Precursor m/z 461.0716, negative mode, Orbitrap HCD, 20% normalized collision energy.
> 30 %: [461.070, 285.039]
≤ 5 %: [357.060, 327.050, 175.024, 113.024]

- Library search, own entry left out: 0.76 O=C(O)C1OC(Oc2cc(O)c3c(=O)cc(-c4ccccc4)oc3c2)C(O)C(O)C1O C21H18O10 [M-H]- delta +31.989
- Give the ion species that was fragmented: [M-H]-
- Which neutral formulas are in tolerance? C21H18O12 (-2.1 ppm), C13H26Cl2F2N2O7S (-3.7 ppm), C28H15ClN2O3 (+3.8 ppm); 214 CHNOPSFCl formulas within 5 ppm
- Which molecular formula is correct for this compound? C21H18O12
- Note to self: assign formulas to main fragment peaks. 285.039 C15H9O6-, 113.024 C5H5O3-
- Characteristic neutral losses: C6H8O6 (an anhydro-hexuronic acid) to 285.039
- Structural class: Phenylpropanoids and polyketides > Flavonoids > Flavonoid glycosides
- functional_groups: carboxylic acid, phenol, alcohol, glycoside, benzene ring
- Which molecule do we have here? Luteolin-7-glucuronide
- Assigned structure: O=C(O)C1OC(Oc2cc(O)c3c(=O)cc(-c4ccc(O)c(O)c4)oc3c2)C(O)C(O)C1O
- Isolated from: Cynara cardunculus, Sonchus arvensis, among others
